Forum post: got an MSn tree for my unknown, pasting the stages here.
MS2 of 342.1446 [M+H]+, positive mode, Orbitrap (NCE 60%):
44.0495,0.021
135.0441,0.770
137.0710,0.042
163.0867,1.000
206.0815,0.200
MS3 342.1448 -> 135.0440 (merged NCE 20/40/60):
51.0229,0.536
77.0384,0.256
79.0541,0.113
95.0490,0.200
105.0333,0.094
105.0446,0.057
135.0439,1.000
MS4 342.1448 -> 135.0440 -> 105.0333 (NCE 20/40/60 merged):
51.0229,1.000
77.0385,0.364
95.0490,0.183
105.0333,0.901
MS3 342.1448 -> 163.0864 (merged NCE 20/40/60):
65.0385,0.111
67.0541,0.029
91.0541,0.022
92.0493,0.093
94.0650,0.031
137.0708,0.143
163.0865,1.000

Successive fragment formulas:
C18H20N3O4+ -(C10H13N3O2)-> C8H7O2+ -(CH2O)-> C7H5O+
C18H20N3O4+ -(C9H9NO3)-> C9H11N2O+
{"formula": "C18H19N3O4", "smiles": "O=C(Cc1ccc2c(c1)OCO2)NCCn1nc2c(cc1=O)CCC2"}
